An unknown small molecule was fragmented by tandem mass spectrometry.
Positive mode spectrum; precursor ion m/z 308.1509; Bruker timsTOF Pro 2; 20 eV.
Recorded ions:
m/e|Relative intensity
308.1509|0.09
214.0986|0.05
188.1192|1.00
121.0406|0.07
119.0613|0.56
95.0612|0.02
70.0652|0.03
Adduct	[M+H]+
Formula	C17H17N5O
Smiles	O=C(Nc1ccncc1)N1CCCC1c1nc2ccccc2[nH]1
